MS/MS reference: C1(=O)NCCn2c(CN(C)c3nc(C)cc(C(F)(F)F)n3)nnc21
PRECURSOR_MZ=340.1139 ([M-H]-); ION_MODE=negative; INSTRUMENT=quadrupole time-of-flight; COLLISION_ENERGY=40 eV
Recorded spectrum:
67.0310 / 3; 159.0173 / 5 C6H2F3N2-; 160.0248 / 8; 186.0286 / 2 C7H3F3N3-; 190.0595 / 100 C7H7F3N3-;
200.0430 / 2; 202.0599 / 58 C8H7F3N3-; 216.0758 / 5; 229.0706 / 29; 271.0928 / 12 C10H10F3N6-;
272.0905 / 2
